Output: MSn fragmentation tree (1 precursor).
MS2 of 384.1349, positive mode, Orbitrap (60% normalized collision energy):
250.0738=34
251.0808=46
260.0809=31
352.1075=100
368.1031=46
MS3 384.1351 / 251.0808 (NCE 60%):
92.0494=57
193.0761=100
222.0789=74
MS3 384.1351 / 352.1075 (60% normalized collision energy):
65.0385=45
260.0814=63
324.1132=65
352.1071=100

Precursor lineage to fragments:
C23H18N3O3+, minus CH4O gives C22H14N3O2+
Question: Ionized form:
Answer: [M+H]+
Question: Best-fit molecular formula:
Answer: C23H17N3O3
Question: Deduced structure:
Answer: COc1cccc(N=c2oc3cc(O)ccc3cc2-c2nc3ccccc3[nH]2)c1
Question: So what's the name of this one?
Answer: (2Z)-3-(1H-benzimidazol-2-yl)-2-[(3-methoxyphenyl)imino]-2H-chromen-7-ol
